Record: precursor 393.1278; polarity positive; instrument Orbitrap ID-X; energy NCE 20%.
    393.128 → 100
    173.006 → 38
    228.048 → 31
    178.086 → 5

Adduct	[M+H]+
Candidate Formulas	C12H29N2O6PS2 (+0.1 ppm), C19H21FN2O4S (-0.2 ppm), C11H25FN4O6S2 (+1.5 ppm), C21H25ClO3S (-2.0 ppm); 85 CHNOPSFCl formulas within 5 ppm
Formula	C19H21FN2O4S
Precursor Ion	C19H22FN2O4S+
Fragments	228.048 C10H11FNO2S+, 178.086 C10H12NO2+, 173.006 C7H6FO2S+
Smiles	Cc1cc(S(=O)(=O)N2CC(Oc3cc(C)n(C4CC4)c(=O)c3)C2)ccc1F
